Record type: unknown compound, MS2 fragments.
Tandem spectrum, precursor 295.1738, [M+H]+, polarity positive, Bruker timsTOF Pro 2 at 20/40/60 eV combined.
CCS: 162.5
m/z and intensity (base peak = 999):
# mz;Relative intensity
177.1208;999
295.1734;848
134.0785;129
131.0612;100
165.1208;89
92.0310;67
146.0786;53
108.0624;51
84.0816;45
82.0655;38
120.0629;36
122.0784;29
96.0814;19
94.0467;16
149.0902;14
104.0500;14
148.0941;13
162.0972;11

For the [M+H]+ case the neutral comes to 295.1738 - 1.0073 = 294.1665 Da.
How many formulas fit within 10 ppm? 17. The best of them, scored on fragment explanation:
C12H21F3N4O -0.8 ppm, 93%
C14H25ClF2N2 -3.1 ppm, 93%
C15H20F2N4 +3.1 ppm, 99%
C15H20F2N4 accounts for the largest share of fragment intensity and is selected (+3.1 ppm, RDBE 7).
Here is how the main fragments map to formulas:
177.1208 C8H15F2N2+, loss of C7H6N2
165.1208 C7H15F2N2+, loss of C8H6N2
146.0786 C7H10F2N+, loss of C8H11N3
134.0785 C6H10F2N+, loss of C9H11N3
131.0612 C8H7N2+, loss of C7H14F2N2
108.0624 C4H8F2N+, loss of C11H13N3
92.0310 C3H4F2N+, loss of C12H17N3
Putative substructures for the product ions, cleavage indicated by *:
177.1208 *CN1CCCN(CC(F)F)CC1
165.1208 *N1CCCN(CC(F)F)CC1
146.0786 *CCCN(CC*)CC(F)F
131.0612 *Cc1nc2ccccc2[nH]1
Our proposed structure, FC(F)CN1CCCN(Cc2nc3ccccc3[nH]2)CC1, matches the formula C15H20F2N4.
